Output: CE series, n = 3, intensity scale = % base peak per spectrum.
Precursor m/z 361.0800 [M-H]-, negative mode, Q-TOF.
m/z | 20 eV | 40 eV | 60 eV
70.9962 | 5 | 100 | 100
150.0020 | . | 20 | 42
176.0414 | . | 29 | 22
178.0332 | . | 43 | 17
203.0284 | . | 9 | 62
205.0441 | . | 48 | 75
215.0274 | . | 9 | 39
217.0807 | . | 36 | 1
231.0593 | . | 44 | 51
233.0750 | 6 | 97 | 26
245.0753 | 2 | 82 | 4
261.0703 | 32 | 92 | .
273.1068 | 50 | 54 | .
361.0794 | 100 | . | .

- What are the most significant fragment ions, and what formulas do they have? 261.0703 C13H13N2O2S-, 245.0753 C13H13N2OS-, 233.0750 C12H13N2OS-, 231.0593 C12H11N2OS-, 217.0807 C12H13N2S-, 215.0274 C11H7N2OS-, 205.0441 C10H9N2OS-, 203.0284 C10H7N2OS-
- Molecular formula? C16H18N4O2S2
- What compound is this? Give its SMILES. C=CCNC(=O)c1c(NC(=O)c2snnc2C)sc2c1CCCC2
